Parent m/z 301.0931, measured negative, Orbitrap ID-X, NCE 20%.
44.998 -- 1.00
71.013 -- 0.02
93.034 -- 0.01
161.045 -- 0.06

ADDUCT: [M+HCOO]-
CANDIDATE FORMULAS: C12H16O6 (+0.8 ppm), C8H13ClN8 (-1.1 ppm), C10H16ClF3N2 (-2.0 ppm), C6H17FN6S2 (+3.4 ppm), C9H17FO7 (-3.6 ppm); 10 CHNOPSFCl formulas within 5 ppm
FORMULA: C12H16O6
FRAGMENTS: 161.045 C6H9O5-, 44.998 CHO2-
CLASS: Carbohydrates and carbohydrate conjugates
SMILES: c1ccccc1OC1OC(CO)C(O)C(O)C1O
NAME: Phenyl beta-D-glucopyranoside
MAIN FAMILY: Orchidaceae
